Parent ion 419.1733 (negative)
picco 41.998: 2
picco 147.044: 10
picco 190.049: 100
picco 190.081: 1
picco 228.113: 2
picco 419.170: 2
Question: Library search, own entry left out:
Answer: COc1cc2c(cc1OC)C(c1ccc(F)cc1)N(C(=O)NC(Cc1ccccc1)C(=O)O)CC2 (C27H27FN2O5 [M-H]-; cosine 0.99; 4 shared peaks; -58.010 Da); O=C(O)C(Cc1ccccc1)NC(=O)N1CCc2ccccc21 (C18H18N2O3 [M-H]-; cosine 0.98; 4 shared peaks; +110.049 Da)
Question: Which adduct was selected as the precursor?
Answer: [M-H]-
Question: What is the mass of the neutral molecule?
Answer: 420.1798
Question: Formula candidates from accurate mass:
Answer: C23H24N4O4 (+2.0 ppm), C15H34ClN2O7P (+3.2 ppm), C15H28N6O6S (+3.5 ppm), C15H29ClN8O2S (-4.0 ppm); 70 CHNOPSFCl formulas within 5 ppm
Question: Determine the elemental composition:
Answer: C23H24N4O4
Question: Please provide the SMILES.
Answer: O=C(O)C(Cc1ccccc1)NC(=O)N1CCN(C(=O)c2cc3ccccc3[nH]2)CC1
Question: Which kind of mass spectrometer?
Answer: Orbitrap ID-X
Question: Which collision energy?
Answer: 20% (normalized)
